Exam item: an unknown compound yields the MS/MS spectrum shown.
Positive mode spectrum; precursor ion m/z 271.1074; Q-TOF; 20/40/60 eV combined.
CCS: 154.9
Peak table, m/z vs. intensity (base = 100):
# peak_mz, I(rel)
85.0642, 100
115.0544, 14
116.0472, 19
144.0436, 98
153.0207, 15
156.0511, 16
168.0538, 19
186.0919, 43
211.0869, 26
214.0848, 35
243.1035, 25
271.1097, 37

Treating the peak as [M+H]+ leaves a neutral of 271.1074 - 1.0073 = 270.1001 Da.
10 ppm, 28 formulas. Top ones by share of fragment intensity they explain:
C15H14N2O3 -1.2 ppm, 100%
C9H15N6O2P +2.6 ppm, 89%
C8H14N8OS -3.7 ppm, 88%
C8H11FN8O2 +4.5 ppm, 89%
C11H10N8O +8.8 ppm, 89%
Of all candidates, C15H14N2O3 explains the product ions best (-1.2 ppm, RDBE 10).
What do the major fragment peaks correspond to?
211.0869 C13H11N2O+, loss of C2H4O2
85.0642 C5H9O+, loss of C10H6N2O2
Product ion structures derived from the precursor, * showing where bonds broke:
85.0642 *C1(OC)CCC1
These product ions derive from COC1(c2nc(-c3cc4ccccc4o3)no2)CCC1, molecular formula C15H14N2O3.
Be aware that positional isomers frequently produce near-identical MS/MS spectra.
